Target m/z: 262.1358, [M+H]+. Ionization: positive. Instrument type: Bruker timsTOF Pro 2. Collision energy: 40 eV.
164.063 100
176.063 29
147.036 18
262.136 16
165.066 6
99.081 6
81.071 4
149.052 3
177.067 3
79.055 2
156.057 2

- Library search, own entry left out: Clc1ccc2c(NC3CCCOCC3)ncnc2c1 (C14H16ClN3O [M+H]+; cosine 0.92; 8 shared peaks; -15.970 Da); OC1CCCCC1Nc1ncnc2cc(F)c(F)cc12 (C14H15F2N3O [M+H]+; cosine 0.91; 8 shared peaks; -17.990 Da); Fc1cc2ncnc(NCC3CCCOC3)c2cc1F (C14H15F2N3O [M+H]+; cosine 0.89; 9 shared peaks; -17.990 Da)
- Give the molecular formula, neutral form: C14H16FN3O
- Which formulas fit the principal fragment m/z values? 176.063 C9H7FN3+, 164.063 C8H7FN3+, 149.052 C8H6FN2+, 147.036 C8H4FN2+, 99.081 C6H11O+, 81.071 C6H9+
- rdbe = 8
- Can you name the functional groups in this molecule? benzene ring, pyrimidine, aryl fluoride
- Resolved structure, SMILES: C1(CNc2ncnc3c(F)cccc23)CCOCC1
